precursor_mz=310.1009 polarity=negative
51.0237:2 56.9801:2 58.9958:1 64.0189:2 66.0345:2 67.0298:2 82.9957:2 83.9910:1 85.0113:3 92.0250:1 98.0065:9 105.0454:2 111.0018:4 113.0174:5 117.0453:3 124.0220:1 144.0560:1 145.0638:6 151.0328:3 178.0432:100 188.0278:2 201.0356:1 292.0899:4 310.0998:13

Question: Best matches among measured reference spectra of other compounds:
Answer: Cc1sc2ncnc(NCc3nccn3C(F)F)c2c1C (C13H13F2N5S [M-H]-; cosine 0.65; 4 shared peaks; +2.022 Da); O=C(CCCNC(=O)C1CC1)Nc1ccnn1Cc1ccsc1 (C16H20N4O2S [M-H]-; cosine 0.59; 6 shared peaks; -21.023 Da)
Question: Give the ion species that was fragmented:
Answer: [M-H]-
Question: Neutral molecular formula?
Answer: C17H17N3OS
Question: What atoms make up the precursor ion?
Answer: C17H16N3OS-
Question: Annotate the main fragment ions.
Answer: 292.0899 C17H14N3S-, 178.0432 C8H8N3S-
Question: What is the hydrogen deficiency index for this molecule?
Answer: 11
Question: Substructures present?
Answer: amide; benzene ring; thiophene; pyrazole
Question: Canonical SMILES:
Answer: Cc1sc(-c2ccn[nH]2)cc1NC(=O)CCc1ccccc1
Question: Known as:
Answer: N-[2-METHYL-5-(1H-PYRAZOL-5-YL)THIOPHEN-3-YL]-3-PHENYLPROPANAMIDE
Question: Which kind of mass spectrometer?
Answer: Orbitrap ID-X, MSn scans merged into one pseudo-MS2
Question: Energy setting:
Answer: stepped or merged NCE 20/30/40/60
